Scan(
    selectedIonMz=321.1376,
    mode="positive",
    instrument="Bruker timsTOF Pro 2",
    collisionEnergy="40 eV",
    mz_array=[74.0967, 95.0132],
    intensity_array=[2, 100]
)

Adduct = [M+H]+
Candidate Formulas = C14H24O6S (+3.0 ppm), C17H21ClN2O2 (+3.6 ppm), C12H18F6N2O (-6.3 ppm); 49 CHNOPSFCl formulas within 10 ppm
Formula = C17H21ClN2O2
Smiles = N(CC)(CC)C(CNC(=O)c1ccoc1)c1ccccc1Cl
